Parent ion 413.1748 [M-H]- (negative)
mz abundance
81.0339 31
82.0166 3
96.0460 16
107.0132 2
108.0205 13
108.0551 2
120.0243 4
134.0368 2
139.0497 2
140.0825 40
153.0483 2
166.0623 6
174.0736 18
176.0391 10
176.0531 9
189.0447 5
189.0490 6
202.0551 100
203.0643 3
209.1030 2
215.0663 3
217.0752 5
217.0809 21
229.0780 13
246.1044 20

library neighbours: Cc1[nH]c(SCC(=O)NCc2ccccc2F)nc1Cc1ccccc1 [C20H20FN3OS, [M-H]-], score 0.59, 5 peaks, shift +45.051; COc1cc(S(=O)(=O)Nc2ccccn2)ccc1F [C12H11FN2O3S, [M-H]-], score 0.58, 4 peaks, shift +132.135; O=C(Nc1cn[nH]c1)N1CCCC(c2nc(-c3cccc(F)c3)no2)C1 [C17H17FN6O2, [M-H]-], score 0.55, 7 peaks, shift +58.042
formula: C20H23FN6O3
fragments: 246.1044 C13H13FN3O-, 229.0780 C13H10FN2O-, 189.0490 C10H6FN2O-, 176.0531 C10H7FNO-, 140.0825 C6H10N3O-, 108.0205 C4H2N3O-, 96.0460 C5H6NO-, 81.0339 C5H5O-
rdbe: 12
smiles: c1(C2CCCN(C(=O)Nc3cnn(CCOC)c3)C2)nc(-c2cccc(F)c2)no1
name: 3-[3-(3-fluorophenyl)-1,2,4-oxadiazol-5-yl]-N-[1-(2-methoxyethyl)-1H-pyrazol-4-yl]piperidine-1-carboxamide
instrument: Bruker timsTOF Pro 2
collision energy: 40 eV
ccs: 212.3
